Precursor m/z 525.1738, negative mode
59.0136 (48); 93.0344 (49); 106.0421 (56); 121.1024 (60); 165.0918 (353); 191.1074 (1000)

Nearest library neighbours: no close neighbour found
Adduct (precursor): [M+Cl]-
Neutral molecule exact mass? 490.2050
Which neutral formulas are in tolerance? C22H34O12 (-1.3 ppm), C18H39ClN4O5S2 (-1.3 ppm), C17H28F6N8S (-3.6 ppm), C21H32ClF5N2O3 (+4.6 ppm); 143 CHNOPSFCl formulas within 5 ppm
Write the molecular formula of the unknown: C22H34O12
Elemental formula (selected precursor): C22H34ClO12-
Do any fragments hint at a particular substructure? 59.0136 = acetate or sugar cross-ring ion
What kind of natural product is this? Terpenoids > Monoterpenoids > Secoiridoid monoterpenoids
Elucidated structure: CC1=C(C(=O)OC2OC(COC3OC(CO)C(O)C(O)C3O)C(O)C(O)C2O)C(C)(C)CC=C1
Annotated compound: jasminoside R
Which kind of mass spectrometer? Orbitrap ID-X
Energy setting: NCE 60
